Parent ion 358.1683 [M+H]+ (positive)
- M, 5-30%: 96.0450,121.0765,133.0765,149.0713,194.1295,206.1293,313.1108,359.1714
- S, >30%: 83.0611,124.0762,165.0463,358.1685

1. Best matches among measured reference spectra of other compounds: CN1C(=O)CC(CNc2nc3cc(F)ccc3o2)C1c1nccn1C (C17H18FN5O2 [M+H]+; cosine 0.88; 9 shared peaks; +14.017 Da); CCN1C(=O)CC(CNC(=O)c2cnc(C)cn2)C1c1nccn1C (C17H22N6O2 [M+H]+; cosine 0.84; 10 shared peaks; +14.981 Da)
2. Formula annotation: C18H20FN5O2
3. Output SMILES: CCN1C(=O)CC(CNc2nc3cc(F)ccc3o2)C1c1nccn1C
4. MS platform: Bruker timsTOF Pro 2
5. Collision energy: 20/40/60 eV combined
6. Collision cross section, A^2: 182.6
